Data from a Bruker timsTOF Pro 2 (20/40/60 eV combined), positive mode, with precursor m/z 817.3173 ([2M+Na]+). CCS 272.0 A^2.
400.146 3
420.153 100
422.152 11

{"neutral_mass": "397.1636", "formula": "C19H25F2N3O2S"}
